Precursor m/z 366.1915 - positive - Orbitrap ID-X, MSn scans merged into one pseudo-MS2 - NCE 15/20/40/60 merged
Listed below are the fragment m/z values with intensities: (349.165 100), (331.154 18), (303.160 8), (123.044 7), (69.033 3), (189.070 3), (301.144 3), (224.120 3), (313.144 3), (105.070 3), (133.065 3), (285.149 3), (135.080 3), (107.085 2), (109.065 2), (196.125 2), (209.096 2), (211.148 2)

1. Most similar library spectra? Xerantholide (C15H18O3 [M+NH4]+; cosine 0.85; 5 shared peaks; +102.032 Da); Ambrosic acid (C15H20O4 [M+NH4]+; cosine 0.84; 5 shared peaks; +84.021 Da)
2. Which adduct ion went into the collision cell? [M+NH4]+
3. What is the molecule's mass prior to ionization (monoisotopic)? 348.1573
4. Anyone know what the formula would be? C19H24O6
5. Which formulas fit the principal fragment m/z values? 349.165 C19H25O6+; 331.154 C19H23O5+; 303.160 C18H23O4+; 123.044 C7H7O2+; 69.033 C4H5O+
6. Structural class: Lipids and lipid-like molecules > Steroids and steroid derivatives > Steroid lactones
7. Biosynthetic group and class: Terpenoids; Triterpenoids
8. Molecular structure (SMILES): CC1=CC(=O)C(O)C2(C)C1CC(=O)C1(C)C3C(=O)OC(C3C)C(O)C12
9. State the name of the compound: Eurycomalactone
10. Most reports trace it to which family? Simaroubaceae
